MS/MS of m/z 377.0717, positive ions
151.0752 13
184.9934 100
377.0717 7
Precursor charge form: [M+H]+
Possible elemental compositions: C18H17ClN2O3S (-1.1 ppm), C9H19ClFN6O3PS (-1.4 ppm), C17H9FN8S (-2.8 ppm), C12H12F3N6O3P (-4.4 ppm); 89 CHNOPSFCl formulas within 5 ppm
Based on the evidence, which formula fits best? C18H17ClN2O3S
How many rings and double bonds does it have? 11
What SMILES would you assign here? COc1ccc(CCC(=O)Nc2nc3ccc(Cl)cc3s2)cc1OC
Instrument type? Orbitrap ID-X
Which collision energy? 20% (normalized)
